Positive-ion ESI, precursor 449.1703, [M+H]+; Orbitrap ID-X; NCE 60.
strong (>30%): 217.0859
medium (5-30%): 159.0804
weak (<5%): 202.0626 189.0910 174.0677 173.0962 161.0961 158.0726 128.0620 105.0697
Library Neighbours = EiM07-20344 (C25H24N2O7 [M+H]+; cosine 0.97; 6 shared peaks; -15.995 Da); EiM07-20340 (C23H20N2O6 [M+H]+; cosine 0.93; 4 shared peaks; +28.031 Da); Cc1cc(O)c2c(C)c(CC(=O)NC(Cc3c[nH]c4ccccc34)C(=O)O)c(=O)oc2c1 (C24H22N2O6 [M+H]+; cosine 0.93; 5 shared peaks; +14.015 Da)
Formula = C25H24N2O6
Precursor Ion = C25H25N2O6+
Fragments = 217.0859 C13H13O3+, 189.0910 C12H13O2+, 159.0804 C11H11O+
Class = Organic acids and derivatives > Carboxylic acids and derivatives
Smiles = c1ccc2c(CC(NC(=O)Cc3c(C)c4c(OC)cc(C)cc4oc3=O)C(=O)O)c[nH]c2c1
Name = EiM07-29535
